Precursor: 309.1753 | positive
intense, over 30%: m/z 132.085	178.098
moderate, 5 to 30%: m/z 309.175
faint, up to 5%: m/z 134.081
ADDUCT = [M+H]+
CANDIDATE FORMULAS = C16H30Cl2O (+2.1 ppm), C12H22F6N2 (-2.3 ppm), C15H24N4OS (+3.1 ppm); 22 CHNOPSFCl formulas within 10 ppm
FORMULA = C15H24N4OS
FRAGMENTS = 178.098 C9H12N3O+, 132.085 C6H14NS+
SMILES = N(C(=O)N1CCSCCC1C)c1ccc(C(C)(C)C)nn1
INSTRUMENT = Bruker timsTOF Pro 2
COLLISION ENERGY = 20 eV
CCS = 180.6
